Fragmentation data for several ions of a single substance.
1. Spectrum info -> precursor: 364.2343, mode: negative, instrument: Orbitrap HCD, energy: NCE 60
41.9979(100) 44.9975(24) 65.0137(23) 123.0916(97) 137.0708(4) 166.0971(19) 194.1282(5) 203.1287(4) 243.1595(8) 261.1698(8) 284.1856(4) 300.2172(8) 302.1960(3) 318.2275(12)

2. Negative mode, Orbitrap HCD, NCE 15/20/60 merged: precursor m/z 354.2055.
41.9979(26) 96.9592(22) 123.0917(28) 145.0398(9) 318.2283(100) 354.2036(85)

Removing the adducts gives 319.2361 from 364.2343 as [M+HCOO]-; 319.2361 from 354.2055 as [M+Cl]-.
Formula: C17H29N5O
Fragments: from the [M+Cl]- precursor, 318.2283 C17H28N5O-; 123.0917 C7H11N2-; 41.9979 CNO-
Smiles: CC1(C)CC(=NNC(=O)c2cc(C(C)(C)C)[nH]n2)CC(C)(C)N1
